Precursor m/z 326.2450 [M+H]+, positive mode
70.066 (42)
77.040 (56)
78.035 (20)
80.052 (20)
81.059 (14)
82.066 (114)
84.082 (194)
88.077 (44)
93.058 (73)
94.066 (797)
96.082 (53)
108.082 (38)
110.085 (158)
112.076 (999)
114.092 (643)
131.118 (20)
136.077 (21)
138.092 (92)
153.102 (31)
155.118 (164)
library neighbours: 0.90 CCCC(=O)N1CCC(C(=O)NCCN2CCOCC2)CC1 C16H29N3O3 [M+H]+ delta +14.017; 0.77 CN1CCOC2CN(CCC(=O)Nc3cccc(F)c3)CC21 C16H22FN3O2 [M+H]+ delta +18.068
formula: C17H31N3O3
fragments: 155.118 C8H15N2O+; 114.092 C6H12NO+; 112.076 C6H10NO+; 94.066 C6H8N+; 84.082 C5H10N+
diagnostic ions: 84.082 = tetrahydropyridinium (piperidine type)
smiles: CC(C)(C)C(=O)N1CCC(C(=O)NCCN2CCOCC2)CC1
instrument: Bruker timsTOF Pro 2
collision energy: 60 eV
ccs: 172.1
